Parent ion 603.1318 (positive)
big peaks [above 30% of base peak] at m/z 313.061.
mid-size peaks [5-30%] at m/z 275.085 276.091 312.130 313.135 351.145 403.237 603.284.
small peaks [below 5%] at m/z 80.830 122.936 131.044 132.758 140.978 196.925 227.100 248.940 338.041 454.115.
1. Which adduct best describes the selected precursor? [2M+Na]+
2. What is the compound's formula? C12H13F3N2OS
3. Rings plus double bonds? 6
4. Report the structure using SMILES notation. CC(CS(C)=O)Nc1cc(C#N)ccc1C(F)(F)F
5. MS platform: Bruker timsTOF Pro 2
6. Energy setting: 20/40/60 eV combined
7. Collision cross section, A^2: 233.1
